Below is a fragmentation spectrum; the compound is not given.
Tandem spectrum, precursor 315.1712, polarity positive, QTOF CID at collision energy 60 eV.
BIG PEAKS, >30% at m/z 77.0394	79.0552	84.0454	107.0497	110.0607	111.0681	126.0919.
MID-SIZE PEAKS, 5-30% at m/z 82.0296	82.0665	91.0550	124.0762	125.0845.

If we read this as [M+H]+, the neutral should be 315.1712 - 1.0073 = 314.1639 Da.
For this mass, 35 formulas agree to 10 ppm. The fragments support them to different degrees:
C11H22N8OS +0.6 ppm, 100%
C15H23FN2O4 -0.8 ppm, 100%
C18H22N2O3 +2.8 ppm, 100%
Result: C18H22N2O3 (+2.8 ppm, RDBE 9). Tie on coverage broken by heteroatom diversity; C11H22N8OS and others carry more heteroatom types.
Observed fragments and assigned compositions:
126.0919 C7H12NO+, loss of C11H11NO2
111.0681 C6H9NO+, loss of C12H14NO2
110.0607 C6H8NO+, loss of C12H15NO2
107.0497 C7H7O+, loss of C11H16N2O2
84.0454 C4H6NO+, loss of C14H17NO2
79.0552 C6H7+, loss of C12H16N2O3
77.0394 C6H5+, loss of C12H18N2O3; phenyl
These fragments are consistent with 2-methyl-4-[4-methyl-2-(propan-2-yl)-1,3-oxazole-5-carbonyl]-2,3,4,5-tetrahydro-1,4-benzoxazepine, C18H22N2O3 (Cc1nc(C(C)C)oc1C(=O)N1Cc2ccccc2OC(C)C1).
